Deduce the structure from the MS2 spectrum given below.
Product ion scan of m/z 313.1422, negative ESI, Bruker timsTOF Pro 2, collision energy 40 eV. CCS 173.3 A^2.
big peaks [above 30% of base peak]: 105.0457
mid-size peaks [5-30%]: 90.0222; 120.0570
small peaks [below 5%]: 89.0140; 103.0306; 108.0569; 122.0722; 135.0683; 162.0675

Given [M-H]-, one obtains M = 313.1422 + 1.0073 = 314.1495 Da.
Entry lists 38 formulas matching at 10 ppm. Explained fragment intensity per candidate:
C15H18N6O2 +1.1 ppm, 100%
C10H19ClN10 +3.8 ppm, 100%
C14H22N2O6 +5.4 ppm, 100%
C13H17F3N6 +8.9 ppm, 100%
Coverage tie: C15H18N6O2 and C10H19ClN10. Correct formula C15H18N6O2, mass error +1.1 ppm, RDBE 10.
Fragments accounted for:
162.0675 C8H8N3O-, loss of C7H9N3O
120.0570 C6H6N3-, loss of C9H11N3O2
105.0457 C6H5N2-, loss of C9H12N4O2
90.0222 C5H2N2-, loss of C10H15N4O2
89.0140 C5HN2-, loss of C10H16N4O2
Structure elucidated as CN(CC1OCCC1c1ncn[nH]1)C(=O)c1ccc(C#N)n1C; its formula is C15H18N6O2.
